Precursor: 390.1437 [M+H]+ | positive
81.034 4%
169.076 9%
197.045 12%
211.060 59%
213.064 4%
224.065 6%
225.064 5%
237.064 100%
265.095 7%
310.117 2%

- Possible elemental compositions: C16H20N7O3P (-0.3 ppm), C15H21F6N3S (+1.0 ppm), C15H30ClFNO3PS (+2.0 ppm), C20H18F3N3O2 (+3.4 ppm), C17H22ClF6N (+5.0 ppm); 117 CHNOPSFCl formulas within 10 ppm
- Best-fit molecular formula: C20H18F3N3O2
- Molecular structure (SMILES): O=C(NCc1ccco1)C1CCCN1c1ccnc2cc(C(F)(F)F)ccc12
- Which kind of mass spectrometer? Bruker timsTOF Pro 2
- CE: 60 eV
